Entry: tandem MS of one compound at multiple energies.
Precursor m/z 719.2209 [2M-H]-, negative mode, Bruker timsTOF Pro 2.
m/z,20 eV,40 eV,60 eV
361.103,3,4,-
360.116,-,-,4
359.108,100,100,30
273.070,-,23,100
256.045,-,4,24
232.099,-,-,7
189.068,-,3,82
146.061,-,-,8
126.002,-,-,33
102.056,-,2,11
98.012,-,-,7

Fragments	273.070 C14H13N2O2S-; 256.045 C14H10NO2S-; 189.068 C10H9N2O2-; 126.002 C5H4NOS-; 102.056 C4H8NO2-
Formula	C18H20N2O4S
Smiles	CC(CC(=O)O)NC(=O)C(Cc1ccccc1)NC(=O)c1cccs1
